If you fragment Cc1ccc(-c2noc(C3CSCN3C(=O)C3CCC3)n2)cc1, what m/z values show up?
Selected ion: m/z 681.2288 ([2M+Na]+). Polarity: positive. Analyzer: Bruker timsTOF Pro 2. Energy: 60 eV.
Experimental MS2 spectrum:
172.1130 274
220.0406 117
270.0678 999 C12H13N3NaOS+
Ion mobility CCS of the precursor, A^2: 247.8
